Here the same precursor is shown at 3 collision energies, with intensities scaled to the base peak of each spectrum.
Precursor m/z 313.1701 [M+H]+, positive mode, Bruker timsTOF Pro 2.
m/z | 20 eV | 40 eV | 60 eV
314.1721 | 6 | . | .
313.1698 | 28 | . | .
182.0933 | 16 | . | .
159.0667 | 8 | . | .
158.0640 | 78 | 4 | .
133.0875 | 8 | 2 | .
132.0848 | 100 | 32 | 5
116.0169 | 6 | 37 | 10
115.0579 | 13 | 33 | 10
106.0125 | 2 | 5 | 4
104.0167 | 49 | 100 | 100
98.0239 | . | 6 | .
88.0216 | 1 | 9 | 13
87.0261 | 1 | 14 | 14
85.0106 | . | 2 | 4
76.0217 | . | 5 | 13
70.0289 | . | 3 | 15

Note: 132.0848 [C6H14NS+] is the top peak at low CE, replaced by 104.0167 [C3H6NOS+] once the energy is high.
Annotate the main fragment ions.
182.0933 C8H12N3O2+; 158.0640 C7H12NOS+; 132.0848 C6H14NS+; 116.0169 C4H6NOS+; 115.0579 C6H11S+; 104.0167 C3H6NOS+; 88.0216 C3H6NS+; 87.0261 C4H7S+
Provide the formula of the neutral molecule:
C14H24N4O2S
Structure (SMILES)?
CC(C)c1noc(CCNC(=O)N2CCSCCC2C)n1
Known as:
5-methyl-N-{2-[3-(propan-2-yl)-1,2,4-oxadiazol-5-yl]ethyl}-1,4-thiazepane-4-carboxamide
